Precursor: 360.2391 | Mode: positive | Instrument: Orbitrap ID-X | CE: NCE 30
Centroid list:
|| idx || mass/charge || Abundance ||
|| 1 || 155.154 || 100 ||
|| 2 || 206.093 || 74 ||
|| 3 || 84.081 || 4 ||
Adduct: [M+H]+
Neutral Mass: 359.2321
Candidate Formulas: C19H29N5O2 (-0.8 ppm), C10H31FN9O2P (-1.1 ppm), C18H33NO6 (+2.9 ppm), C14H32F3N5S (-3.4 ppm), C16H30FN5O3 (-4.0 ppm); 10 CHNOPSFCl formulas within 5 ppm
Formula: C19H29N5O2
Rdbe: 8
Smiles: CCN1CCC2CCC(C1)N2C(=O)Nc1ccc(N2CCOCC2)cn1
